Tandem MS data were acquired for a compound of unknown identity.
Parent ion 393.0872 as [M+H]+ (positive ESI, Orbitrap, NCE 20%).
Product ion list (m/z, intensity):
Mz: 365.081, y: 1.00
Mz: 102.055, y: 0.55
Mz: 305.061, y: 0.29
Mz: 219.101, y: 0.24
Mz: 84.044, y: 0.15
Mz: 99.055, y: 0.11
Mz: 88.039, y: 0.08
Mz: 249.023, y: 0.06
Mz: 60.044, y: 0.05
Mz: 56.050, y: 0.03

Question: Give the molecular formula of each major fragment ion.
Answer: 102.055 C4H8NO2+; 88.039 C3H6NO2+; 84.044 C4H6NO+; 60.044 C2H6NO+
Question: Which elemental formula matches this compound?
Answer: C16H14ClFN6O3
Question: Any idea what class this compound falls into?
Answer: Azoles / Tetrazoles
Question: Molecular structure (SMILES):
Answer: NC(CC(=O)O)Cn1nnc(-c2ccc(Oc3ncc(Cl)cc3F)cc2)n1
